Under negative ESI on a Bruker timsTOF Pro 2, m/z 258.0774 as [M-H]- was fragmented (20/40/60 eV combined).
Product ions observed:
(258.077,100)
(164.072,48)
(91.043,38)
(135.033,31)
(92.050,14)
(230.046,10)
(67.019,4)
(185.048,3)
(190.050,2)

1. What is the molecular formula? C14H13NO4
2. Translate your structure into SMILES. O=C(OCC)c1ccc(NC(=O)c2ccoc2)cc1
3. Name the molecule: ethyl 4-(furan-3-amido)benzoate
